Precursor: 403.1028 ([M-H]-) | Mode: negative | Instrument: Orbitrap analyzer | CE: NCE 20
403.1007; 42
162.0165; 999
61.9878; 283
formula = C19H15F3N4O3
smiles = O(c1ccnc(C(F)(F)F)c1)C1CN(C(=O)Cn2cnc3ccccc3c2=O)C1
